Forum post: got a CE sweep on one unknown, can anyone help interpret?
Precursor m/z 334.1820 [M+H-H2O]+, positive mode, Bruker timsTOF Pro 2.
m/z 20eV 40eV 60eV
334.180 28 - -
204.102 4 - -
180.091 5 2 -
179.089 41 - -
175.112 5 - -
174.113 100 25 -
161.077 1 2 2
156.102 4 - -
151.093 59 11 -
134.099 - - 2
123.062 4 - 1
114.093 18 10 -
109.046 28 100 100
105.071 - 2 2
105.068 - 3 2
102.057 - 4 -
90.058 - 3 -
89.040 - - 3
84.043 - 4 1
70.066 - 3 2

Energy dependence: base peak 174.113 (C8H16NO3+) at low CE -> 109.046 (C7H6F+) at high CE.
Fragments: 179.089 C11H12FO+, 174.113 C8H16NO3+, 151.093 C10H12F+, 114.093 C6H12NO+, 109.046 C7H6F+
Formula: C19H26FNO4
Smiles: CC(CCc1ccccc1F)C(=O)N(CCC(=O)O)C1CCOCC1
